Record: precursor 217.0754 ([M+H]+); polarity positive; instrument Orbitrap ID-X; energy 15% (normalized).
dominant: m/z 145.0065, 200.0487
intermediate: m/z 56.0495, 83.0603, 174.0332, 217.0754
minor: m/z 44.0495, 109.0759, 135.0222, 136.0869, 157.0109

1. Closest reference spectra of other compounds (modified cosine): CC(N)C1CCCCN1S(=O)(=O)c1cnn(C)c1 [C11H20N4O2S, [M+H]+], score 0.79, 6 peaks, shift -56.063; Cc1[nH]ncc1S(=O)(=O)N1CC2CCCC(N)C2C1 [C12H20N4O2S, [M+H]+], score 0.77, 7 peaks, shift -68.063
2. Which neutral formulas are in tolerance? C7H12N4O2S (+0.1 ppm), C5H6F2N8 (-1.0 ppm), C6H14ClFN2O3 (+2.0 ppm), C7H9F5N2 (-2.2 ppm), C5H14FN2O4P (+2.8 ppm); 6 CHNOPSFCl formulas within 5 ppm
3. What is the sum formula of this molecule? C7H12N4O2S
4. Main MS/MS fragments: 200.0487 C7H10N3O2S+; 174.0332 C5H8N3O2S+; 145.0065 C4H5N2O2S+; 83.0603 C4H7N2+; 56.0495 C3H6N+
5. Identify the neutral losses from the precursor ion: H3N (ammonia) to 200.0487
6. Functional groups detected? primary amine; sulfonamide; pyrazole
7. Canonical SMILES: S(=O)(=O)(c1cnn(C)c1)N1CC(N)C1
8. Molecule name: 1-[(1-methyl-1H-pyrazol-4-yl)sulfonyl]azetidin-3-amine
